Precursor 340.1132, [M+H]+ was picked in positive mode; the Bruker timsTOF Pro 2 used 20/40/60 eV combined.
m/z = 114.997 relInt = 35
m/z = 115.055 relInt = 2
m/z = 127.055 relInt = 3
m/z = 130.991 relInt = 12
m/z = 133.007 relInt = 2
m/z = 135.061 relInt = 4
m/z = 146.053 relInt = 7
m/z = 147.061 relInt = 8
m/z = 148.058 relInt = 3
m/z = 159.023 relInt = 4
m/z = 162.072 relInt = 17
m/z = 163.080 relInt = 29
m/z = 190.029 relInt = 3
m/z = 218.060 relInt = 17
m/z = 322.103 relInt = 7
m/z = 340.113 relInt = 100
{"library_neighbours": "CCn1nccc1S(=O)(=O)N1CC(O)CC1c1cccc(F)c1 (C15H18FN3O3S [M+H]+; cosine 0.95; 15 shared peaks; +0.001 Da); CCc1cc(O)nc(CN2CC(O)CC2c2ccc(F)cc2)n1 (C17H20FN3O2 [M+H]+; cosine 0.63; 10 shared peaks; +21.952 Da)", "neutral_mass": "339.1053", "formula": "C15H18FN3O3S", "fragments": "162.072 C10H9FN+, 130.991 C3H3N2O2S+, 114.997 C3H3N2OS+", "name": "1-[(1-ethyl-1H-pyrazol-5-yl)sulfonyl]-5-(4-fluorophenyl)pyrrolidin-3-ol", "smiles": "N1(S(=O)(=O)c2ccnn2CC)CC(O)CC1c1ccc(F)cc1"}
